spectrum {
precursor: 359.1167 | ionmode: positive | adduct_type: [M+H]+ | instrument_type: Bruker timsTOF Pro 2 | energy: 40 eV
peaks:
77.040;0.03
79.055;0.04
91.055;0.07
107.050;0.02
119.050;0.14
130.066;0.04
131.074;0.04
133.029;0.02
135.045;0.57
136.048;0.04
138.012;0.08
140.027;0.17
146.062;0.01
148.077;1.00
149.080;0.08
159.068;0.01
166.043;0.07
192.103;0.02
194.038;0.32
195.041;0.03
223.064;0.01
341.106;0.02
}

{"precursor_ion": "C19H20ClN2O3+", "formula": "C19H19ClN2O3", "rdbe": "11", "groups": "carboxylic acid, lactam, tertiary amine, benzene ring, aryl chloride", "smiles": "CN(Cc1ccccc1C(=O)O)C1CCN(c2ccccc2Cl)C1=O"}
